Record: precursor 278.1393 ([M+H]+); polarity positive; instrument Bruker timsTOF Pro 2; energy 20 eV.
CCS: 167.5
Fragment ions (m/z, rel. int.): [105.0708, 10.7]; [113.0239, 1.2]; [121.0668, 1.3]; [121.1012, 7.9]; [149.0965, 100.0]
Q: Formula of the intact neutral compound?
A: C15H19NO4
Q: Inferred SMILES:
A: CCOc1cc(C)ccc1CNC(=O)C1CC1C(=O)O
